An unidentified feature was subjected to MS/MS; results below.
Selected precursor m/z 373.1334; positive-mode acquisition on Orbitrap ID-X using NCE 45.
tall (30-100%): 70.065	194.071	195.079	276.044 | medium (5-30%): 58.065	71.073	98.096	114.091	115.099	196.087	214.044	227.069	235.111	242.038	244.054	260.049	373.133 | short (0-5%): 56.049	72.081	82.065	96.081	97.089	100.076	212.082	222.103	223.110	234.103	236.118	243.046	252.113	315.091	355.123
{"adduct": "[M+H]+", "neutral_mass": "372.1256", "precursor_ion": "C18H21N4O3S+", "formula": "C18H20N4O3S", "groups": "sulfonamide; benzene ring; morpholine; imidazole; pyrimidine", "smiles": "c1cnc2nc(-c3cccc(S(=O)(=O)N4CC(C)OC(C)C4)c3)cn2c1"}
